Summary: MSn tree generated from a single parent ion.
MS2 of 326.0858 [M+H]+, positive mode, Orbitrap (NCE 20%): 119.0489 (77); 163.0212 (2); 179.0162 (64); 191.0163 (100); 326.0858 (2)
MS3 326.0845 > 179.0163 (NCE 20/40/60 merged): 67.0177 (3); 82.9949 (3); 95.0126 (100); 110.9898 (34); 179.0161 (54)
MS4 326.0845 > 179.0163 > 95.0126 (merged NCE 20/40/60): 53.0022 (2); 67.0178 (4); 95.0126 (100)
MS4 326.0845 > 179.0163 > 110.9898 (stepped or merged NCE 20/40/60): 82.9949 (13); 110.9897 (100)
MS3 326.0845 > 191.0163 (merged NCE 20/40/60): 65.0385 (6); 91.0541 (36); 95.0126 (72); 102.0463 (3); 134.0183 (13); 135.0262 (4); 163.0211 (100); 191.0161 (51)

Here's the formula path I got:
C18H16NO3S+ -(C9H9NO)-> C9H7O2S+ -(C4H4S)-> C5H3O2+
C18H16NO3S+ -(C9H9NO)-> C9H7O2S+ -(C4H4O)-> C5H3OS+
C18H16NO3S+ -(C8H9NO)-> C10H7O2S+
What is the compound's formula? C18H15NO3S
Structure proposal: Cc1ccccc1C(=O)NCc1ccc(C(=O)c2ccco2)s1
